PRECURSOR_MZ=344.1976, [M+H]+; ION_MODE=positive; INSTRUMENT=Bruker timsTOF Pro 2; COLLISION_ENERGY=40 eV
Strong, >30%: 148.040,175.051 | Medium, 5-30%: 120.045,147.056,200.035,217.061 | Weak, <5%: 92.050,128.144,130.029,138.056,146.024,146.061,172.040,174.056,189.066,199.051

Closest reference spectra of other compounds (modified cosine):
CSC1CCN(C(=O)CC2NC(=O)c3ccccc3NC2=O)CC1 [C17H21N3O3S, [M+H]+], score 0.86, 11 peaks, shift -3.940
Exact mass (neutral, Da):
343.1896
Candidate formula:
C19H25N3O3
Fragmentation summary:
200.035 C11H6NO3+, 175.051 C9H7N2O2+, 148.040 C8H6NO2+, 147.056 C8H7N2O+, 120.045 C7H6NO+
Candidate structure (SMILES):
CCC(CC)N(C(=O)CC1NC(=O)c2ccccc2NC1=O)C1CC1
